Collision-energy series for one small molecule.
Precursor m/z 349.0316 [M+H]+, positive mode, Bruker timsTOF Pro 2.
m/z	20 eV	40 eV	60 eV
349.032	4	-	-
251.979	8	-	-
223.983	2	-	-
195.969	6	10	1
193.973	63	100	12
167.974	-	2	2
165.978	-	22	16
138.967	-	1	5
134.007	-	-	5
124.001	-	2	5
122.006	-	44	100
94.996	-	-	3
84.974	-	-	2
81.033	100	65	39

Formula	C15H12N2O4S2
Smiles	O=C(COC(=O)c1csc(-c2cccs2)n1)NCc1ccco1
Name	{[(furan-2-yl)methyl]carbamoyl}methyl 2-(thiophen-2-yl)-1,3-thiazole-4-carboxylate
